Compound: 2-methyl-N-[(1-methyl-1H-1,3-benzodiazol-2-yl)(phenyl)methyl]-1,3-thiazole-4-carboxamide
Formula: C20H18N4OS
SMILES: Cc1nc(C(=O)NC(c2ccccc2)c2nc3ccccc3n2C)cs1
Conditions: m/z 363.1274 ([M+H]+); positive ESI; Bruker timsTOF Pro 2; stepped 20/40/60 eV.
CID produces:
High: m/z 221.109
Mid: m/z 126.002; 180.082; 205.077; 206.085; 220.100; 363.128
Low: m/z 179.074
